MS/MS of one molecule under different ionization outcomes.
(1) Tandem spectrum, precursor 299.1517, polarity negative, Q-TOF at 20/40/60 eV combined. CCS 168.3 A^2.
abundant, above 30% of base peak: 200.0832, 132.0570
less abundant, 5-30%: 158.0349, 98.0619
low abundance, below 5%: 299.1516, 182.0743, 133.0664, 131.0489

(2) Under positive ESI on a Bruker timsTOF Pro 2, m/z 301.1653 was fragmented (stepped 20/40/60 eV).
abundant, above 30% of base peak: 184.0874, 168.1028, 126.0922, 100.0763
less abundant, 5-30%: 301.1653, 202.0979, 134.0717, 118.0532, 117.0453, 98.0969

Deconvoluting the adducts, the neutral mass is 300.1590 from 299.1517 as [M-H]-; 300.1580 from 301.1653 as [M+H]+.
1. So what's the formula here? C16H20N4O2
2. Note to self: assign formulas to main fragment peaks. from the [M+H]+ precursor, 184.0874 C11H10N3+, 168.1028 C9H14NO2+, 126.0922 C7H12NO+, 100.0763 C5H10NO+, 98.0969 C6H12N+
3. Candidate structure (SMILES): CC(CC(=O)Nc1cccc2[nH]cnc12)N1CCCCC1=O
